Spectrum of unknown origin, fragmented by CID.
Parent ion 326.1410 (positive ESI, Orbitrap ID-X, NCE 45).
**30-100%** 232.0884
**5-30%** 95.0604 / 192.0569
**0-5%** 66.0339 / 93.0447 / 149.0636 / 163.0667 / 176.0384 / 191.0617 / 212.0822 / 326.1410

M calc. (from [M+H]+): 326.1410 - 1.0073 = 325.1337 Da
Formula: C17H16FN5O, -0.5 ppm, RDBE 12 (one of 19 candidates at 5 ppm).
Fragment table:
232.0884 C12H11FN3O+, loss of C5H6N2
95.0604 C5H7N2+, loss of C12H10FN3O
93.0447 C5H5N2+, loss of C12H12FN3O
Bond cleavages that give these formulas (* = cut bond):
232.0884 *C(=O)Nc1ccc(-n2nc(C)cc2C)c(F)c1
95.0604 *n1nc(C)cc1C
93.0447 *c1cc(C)ncn1
Correct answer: Cc1cc(C(=O)Nc2ccc(-n3nc(C)cc3C)c(F)c2)ncn1 with formula C17H16FN5O
